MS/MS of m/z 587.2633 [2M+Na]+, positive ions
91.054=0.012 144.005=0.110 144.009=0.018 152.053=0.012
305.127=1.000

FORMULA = C17H18N2O2
PRECURSOR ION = C34H36N4NaO4+
FRAGMENTS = 305.127 C17H18N2NaO2+; 144.005 C6H3NNaO2+
SMILES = c1ccc(C2CCN(C(=O)c3cccnc3O)CC2)cc1
INSTRUMENT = Bruker timsTOF Pro 2
COLLISION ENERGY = 40 eV
CCS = 240.2
